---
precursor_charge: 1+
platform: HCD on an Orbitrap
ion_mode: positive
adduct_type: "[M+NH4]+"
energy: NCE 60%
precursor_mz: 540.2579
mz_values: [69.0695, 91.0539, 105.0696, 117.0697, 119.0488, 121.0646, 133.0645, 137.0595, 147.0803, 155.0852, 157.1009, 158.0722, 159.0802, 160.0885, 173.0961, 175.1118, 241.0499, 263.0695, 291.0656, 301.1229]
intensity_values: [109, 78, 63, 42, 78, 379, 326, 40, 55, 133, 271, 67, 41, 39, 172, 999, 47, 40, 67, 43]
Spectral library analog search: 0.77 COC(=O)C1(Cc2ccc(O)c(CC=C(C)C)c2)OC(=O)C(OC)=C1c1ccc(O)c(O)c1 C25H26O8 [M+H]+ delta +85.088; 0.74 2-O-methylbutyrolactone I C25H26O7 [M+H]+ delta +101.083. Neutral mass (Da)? 522.2254. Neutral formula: C30H34O8. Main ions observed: 175.1118 C12H15O+; 173.0961 C12H13O+; 157.1009 C12H13+; 133.0645 C9H9O+; 121.0646 C8H9O+. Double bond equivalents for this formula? 14. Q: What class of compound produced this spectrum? Benzenoids > Phenols > Benzenediols. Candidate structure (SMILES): COC(=O)C1(Cc2ccc(O)c(CC=C(C)C)c2)OC(=O)C(OC)=C1c1cc(O)c(O)c(CC=C(C)C)c1.
